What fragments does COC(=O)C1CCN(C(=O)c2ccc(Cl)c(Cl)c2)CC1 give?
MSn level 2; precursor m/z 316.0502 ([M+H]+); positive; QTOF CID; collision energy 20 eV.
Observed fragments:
LARGE (> 30 %): 172.9564 / 316.0509. MEDIUM (5–30 %): 256.0293 / 284.0247.
CCS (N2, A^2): 170.9
